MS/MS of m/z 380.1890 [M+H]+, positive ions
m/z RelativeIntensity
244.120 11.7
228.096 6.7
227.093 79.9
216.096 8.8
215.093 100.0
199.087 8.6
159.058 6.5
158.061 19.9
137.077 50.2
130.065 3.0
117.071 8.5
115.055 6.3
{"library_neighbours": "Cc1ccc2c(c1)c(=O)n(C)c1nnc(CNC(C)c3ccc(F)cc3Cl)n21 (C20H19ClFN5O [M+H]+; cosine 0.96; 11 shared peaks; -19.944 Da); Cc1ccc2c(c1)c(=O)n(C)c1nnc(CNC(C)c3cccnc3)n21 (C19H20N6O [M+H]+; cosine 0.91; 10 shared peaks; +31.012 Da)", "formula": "C21H22FN5O", "fragments": "244.120 C12H14N5O+, 227.093 C12H11N4O+, 215.093 C11H11N4O+, 137.077 C9H10F+", "name": "1-({[1-(3-fluoro-4-methylphenyl)ethyl]amino}methyl)-4,7-dimethyl-4H,5H-[1,2,4]triazolo[4,3-a]quinazolin-5-one", "smiles": "Cc1ccc2c(c1)c(=O)n(C)c1nnc(CNC(C)c3ccc(C)c(F)c3)n21", "instrument": "Bruker timsTOF Pro 2", "collision_energy": "40 eV", "ccs": "184.2"}
